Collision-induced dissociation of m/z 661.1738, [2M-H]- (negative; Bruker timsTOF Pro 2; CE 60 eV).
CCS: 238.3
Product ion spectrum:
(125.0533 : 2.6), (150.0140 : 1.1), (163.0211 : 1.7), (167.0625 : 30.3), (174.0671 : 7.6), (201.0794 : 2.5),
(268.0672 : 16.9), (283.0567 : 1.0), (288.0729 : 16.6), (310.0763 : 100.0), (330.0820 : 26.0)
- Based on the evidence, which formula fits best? C15H14FN5OS
- Formula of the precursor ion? C30H27F2N10O2S2-
- Major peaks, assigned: 310.0763 C15H12N5OS-, 288.0729 C13H11FN5S-, 167.0625 C8H8FN2O-
- Structure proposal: c1(NC(C)=O)ccc(F)c(NCc2nc(-c3cccs3)n[nH]2)c1
